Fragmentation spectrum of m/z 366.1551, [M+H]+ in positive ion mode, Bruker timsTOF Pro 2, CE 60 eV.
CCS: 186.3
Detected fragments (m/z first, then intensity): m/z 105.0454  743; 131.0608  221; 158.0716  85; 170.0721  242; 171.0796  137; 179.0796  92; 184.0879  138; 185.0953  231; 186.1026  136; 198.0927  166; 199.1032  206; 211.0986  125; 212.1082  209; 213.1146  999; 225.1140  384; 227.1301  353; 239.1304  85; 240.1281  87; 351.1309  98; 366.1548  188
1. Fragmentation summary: 225.1140 C13H13N4+, 186.1026 C11H12N3+, 131.0608 C8H7N2+
2. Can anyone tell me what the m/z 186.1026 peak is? C11H12N3+
3. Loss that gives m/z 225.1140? C4H6F3NO
4. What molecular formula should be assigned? C17H18F3N5O
5. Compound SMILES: CCc1cc(N2CCN(CC(F)(F)F)C(=O)C2)nc(-c2ccncc2)n1
6. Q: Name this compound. 4-[6-ethyl-2-(pyridin-4-yl)pyrimidin-4-yl]-1-(2,2,2-trifluoroethyl)piperazin-2-one
